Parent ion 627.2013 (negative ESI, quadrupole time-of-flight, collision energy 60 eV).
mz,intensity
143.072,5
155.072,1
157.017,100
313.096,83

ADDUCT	[2M-H]-
FORMULA	C14H19ClN2O4
FRAGMENTS	313.096 C14H18ClN2O4-, 157.017 C6H6ClN2O-, 143.072 C7H11O3-
RDBE	6
SMILES	Cn1cc(Cl)cc1C(=O)NCC(C(=O)O)C1CCOCC1
